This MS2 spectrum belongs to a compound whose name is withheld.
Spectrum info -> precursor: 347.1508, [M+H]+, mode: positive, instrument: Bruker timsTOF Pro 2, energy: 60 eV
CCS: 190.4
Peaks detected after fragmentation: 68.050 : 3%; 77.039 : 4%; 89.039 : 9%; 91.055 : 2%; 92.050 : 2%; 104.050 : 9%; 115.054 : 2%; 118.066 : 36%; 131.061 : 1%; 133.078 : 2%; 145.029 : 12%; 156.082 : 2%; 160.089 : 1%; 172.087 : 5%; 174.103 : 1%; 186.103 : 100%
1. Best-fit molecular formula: C20H18N4O2
2. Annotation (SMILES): c1c(C(=O)NCCc2nnc(-c3ccccc3)n2C)oc2ccccc12
